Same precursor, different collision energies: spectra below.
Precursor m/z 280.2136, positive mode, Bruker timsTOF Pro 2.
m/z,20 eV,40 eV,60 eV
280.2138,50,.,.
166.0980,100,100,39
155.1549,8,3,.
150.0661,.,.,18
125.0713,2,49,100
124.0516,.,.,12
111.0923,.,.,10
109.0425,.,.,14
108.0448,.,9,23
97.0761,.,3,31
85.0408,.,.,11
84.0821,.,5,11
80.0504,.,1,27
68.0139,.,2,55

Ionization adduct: [M+H]+
Main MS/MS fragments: 166.0980 C8H12N3O+, 150.0661 C7H8N3O+, 124.0516 C5H6N3O+, 97.0761 C5H9N2+, 84.0821 C5H10N+, 80.0504 C5H6N+
State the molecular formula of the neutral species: C14H25N5O
Annotated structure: CCN1CCN(C(C)CNc2cc(OC)ncn2)CC1
